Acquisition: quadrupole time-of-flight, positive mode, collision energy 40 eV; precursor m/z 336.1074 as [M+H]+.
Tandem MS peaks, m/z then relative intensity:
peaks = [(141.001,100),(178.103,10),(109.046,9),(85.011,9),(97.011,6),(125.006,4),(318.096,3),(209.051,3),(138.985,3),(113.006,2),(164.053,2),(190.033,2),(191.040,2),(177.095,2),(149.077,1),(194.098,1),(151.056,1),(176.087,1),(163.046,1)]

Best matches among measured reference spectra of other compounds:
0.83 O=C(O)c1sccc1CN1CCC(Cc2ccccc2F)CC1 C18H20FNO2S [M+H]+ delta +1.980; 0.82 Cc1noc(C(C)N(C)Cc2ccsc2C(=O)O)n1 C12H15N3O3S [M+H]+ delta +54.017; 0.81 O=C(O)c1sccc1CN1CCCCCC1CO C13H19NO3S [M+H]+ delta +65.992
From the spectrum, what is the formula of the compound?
C17H18FNO3S
Peak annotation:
178.103 C11H13FN+; 109.046 C7H6F+
Are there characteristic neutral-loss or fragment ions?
109.046 = fluorobenzyl
Hydrogen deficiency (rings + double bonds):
9
Putative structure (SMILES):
O=C(O)c1sccc1CN1CCC(O)(Cc2ccc(F)cc2)C1
Best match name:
3-({3-[(4-fluorophenyl)methyl]-3-hydroxypyrrolidin-1-yl}methyl)thiophene-2-carboxylic acid
